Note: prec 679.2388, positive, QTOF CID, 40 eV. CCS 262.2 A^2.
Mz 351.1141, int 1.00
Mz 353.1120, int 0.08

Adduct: [2M+Na]+
Neutral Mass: 328.1245
Formula: C18H20N2O2S
